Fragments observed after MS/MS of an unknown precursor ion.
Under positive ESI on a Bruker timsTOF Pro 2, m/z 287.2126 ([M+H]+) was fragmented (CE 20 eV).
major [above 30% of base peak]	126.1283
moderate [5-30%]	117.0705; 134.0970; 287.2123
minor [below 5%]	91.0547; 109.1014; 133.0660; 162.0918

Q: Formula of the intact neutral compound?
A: C18H26N2O
Q: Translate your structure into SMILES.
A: NC(CC1CCCCC1)C(=O)NC1CC1c1ccccc1
